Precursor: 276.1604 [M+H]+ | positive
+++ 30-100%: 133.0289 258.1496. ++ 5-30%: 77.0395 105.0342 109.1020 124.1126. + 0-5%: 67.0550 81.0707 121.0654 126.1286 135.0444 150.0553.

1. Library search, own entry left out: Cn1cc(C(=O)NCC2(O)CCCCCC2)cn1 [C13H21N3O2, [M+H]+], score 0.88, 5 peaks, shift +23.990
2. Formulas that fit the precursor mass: C9H21N7OS (+1.1 ppm), C16H21NO3 (+3.6 ppm), C14H23F2NS (+4.3 ppm); 11 CHNOPSFCl formulas within 10 ppm
3. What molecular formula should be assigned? C16H21NO3
4. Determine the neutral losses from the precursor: H2O (water) to 258.1496
5. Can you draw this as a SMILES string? O=C(c1ccc(O)c(CO)c1)N1CC2CCCC(C2)C1
6. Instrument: Bruker timsTOF Pro 2
7. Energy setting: 40 eV
